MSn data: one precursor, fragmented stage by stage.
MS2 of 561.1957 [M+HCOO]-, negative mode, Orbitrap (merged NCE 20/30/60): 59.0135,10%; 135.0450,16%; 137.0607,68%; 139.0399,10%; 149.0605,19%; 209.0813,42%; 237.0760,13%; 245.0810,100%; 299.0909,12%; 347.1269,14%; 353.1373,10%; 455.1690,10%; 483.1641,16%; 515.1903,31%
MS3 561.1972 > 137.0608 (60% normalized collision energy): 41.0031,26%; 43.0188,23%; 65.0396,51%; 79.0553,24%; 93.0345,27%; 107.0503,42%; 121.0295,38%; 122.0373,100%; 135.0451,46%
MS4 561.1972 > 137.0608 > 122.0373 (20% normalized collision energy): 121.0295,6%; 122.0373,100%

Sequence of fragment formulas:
C28H33O12- -(C20H24O10)-> C8H9O2- -(CH3)-> C7H6O2-
{"formula": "C27H32O10", "smiles": "C12CCC3(C)C(c4ccoc4)OC(=O)CC34OC14C1C(=O)C(O)C3(C)CC1(O)C2(C)C3C(O)C(=O)OC", "main_genus": "Khaya"}
